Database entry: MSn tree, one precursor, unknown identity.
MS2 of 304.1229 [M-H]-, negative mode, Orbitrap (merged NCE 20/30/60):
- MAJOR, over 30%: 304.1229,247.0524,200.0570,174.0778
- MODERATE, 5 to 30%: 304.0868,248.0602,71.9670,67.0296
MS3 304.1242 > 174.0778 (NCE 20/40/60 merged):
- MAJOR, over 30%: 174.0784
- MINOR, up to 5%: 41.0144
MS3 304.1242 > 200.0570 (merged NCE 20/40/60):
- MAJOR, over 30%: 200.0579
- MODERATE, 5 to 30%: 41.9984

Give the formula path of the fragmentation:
C14H18N5OS- -(C6H10OS)-> C8H8N5-
C14H18N5OS- -(C5H12S)-> C9H6N5O-
Q: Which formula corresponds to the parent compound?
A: C14H19N5OS
Q: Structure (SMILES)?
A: Cc1cccc(-c2nc(NC(=O)CSC(C)(C)C)n[nH]2)n1
